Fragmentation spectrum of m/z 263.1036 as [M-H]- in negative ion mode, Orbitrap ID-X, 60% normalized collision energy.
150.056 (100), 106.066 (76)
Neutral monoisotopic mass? 264.1110. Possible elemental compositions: C13H16N2O4 (-0.5 ppm), C8H17ClN6O2 (+2.7 ppm), C8H16F4N2O3 (+4.4 ppm), C10H17FN2O5 (-4.8 ppm); 8 CHNOPSFCl formulas within 5 ppm. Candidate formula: C13H16N2O4. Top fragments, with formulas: 150.056 C8H8NO2-; 106.066 C7H8N-. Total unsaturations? 7. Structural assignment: O=C(O)C1COCCN1C(=O)CCc1cccnc1.
